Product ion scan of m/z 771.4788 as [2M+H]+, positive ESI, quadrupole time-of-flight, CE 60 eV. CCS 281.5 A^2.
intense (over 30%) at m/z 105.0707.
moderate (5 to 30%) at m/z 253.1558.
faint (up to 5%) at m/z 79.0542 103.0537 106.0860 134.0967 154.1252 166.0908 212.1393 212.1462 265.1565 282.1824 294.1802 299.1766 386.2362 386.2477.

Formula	C22H31N3O3
Smiles	C1(NC(=O)C(C)C)CCN(C(=O)C2CC(=O)N(Cc3ccc(C)cc3)C2)CC1
